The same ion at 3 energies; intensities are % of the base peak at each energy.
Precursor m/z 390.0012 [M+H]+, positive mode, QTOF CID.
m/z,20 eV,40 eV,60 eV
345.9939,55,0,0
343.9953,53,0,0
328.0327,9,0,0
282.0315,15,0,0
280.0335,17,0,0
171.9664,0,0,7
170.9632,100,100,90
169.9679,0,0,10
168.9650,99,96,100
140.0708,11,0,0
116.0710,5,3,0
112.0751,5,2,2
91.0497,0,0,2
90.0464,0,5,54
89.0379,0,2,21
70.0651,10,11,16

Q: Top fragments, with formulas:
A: 343.9953 C13H15BrNO3S+, 168.9650 C7H6Br+, 140.0708 C7H10NO2+, 90.0464 C7H6+, 89.0379 C7H5+, 70.0651 C4H8N+
Q: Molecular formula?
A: C14H16BrNO5S
Q: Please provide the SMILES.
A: O=C(O)C1CCCN1C(=O)CS(=O)(=O)Cc1ccc(Br)cc1
